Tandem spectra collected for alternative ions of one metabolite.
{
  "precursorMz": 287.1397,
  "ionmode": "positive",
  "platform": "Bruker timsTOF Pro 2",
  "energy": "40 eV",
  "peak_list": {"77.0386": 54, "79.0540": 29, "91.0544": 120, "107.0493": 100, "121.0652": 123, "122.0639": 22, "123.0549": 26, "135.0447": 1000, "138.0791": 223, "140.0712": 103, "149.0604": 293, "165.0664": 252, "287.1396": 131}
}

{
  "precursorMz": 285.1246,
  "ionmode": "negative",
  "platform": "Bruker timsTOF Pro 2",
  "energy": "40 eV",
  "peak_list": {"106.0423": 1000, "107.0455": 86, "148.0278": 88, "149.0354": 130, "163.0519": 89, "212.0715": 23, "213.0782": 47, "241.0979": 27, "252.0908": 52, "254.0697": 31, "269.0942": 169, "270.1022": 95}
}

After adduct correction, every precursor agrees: 286.1324 from 287.1397 as [M+H]+; 286.1319 from 285.1246 as [M-H]-.
What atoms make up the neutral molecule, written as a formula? C16H18N2O3. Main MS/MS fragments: from the [M-H]- precursor, 270.1022 C15H14N2O3-; 269.0942 C15H13N2O3-; 163.0519 C8H7N2O2-; 149.0354 C7H5N2O2-; 106.0423 C7H6O-. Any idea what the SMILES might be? C(=O)(Nc1cn(C)c(=O)cc1C)c1ccc(C)c(OC)c1.
